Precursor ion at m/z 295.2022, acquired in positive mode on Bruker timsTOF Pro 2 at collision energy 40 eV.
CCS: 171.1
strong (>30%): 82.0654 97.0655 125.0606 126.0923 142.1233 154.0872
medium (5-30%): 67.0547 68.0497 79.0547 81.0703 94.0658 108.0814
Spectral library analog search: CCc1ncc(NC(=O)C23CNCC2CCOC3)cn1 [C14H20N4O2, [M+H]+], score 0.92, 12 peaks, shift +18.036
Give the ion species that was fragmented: [M+H]+
Which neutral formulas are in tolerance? C16H26N2O3 (+2.0 ppm), C11H27ClN6O (+4.9 ppm), C9H23FN8O2 (+7.2 ppm); 13 CHNOPSFCl formulas within 10 ppm
Formula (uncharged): C16H26N2O3
Which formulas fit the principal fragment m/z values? 154.0872 C8H12NO2+; 142.1233 C8H16NO+; 126.0923 C7H12NO+; 97.0655 C6H9O+; 82.0654 C5H8N+
Notes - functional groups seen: amide; secondary amine; morpholine; pyrrolidine
Q: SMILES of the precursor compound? O=C(N1CCOC2(CCCC2)C1)C12CNCC1CCOC2
